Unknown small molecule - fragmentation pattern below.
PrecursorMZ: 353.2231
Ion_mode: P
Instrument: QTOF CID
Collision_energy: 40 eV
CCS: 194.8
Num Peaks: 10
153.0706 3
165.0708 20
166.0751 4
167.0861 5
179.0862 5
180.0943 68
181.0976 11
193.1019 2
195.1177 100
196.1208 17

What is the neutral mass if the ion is [M+H]+? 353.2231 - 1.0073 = 352.2158 Da.
Q: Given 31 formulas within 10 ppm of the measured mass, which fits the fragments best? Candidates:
C13H30FN6O2P +1.8 ppm, 63%
C22H28N2O2 +2.1 ppm, 91%
C12H26F2N8O2 +3.3 ppm, 55%
C27H28 -9.3 ppm, 86%
C18H24N8 +9.7 ppm, 86%
The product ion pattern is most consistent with C22H28N2O2 (mass error +2.1 ppm, RDBE 10).
Main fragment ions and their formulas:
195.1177 C15H15+, loss of C7H14N2O2
180.0943 C14H12+, loss of C8H17N2O2
179.0862 C14H11+, loss of C8H18N2O2
Fragment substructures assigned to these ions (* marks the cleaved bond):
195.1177 *C(c1cccc(C)c1)c1cccc(C)c1
Compound: Cc1cccc(C(NC(=O)N2CCC(CO)CC2)c2cccc(C)c2)c1; Formula: C22H28N2O2
